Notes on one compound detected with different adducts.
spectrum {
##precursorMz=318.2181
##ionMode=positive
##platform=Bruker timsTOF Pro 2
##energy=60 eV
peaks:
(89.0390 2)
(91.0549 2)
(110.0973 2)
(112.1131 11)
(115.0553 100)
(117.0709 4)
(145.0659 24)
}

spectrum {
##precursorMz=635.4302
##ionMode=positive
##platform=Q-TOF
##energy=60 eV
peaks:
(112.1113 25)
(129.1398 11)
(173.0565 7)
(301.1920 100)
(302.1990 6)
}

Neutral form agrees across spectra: 317.2108 from 318.2181 as [M+H]+; 317.2115 from 635.4302 as [2M+H]+.
Deduce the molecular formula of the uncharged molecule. C18H27N3O2. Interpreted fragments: from the [M+H]+ precursor, 145.0659 C10H9O+, 117.0709 C9H9+, 115.0553 C9H7+, 112.1131 C7H14N+. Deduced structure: COc1cccc2c1CCC2(N)C(=O)NCC1(C)CCNCC1.
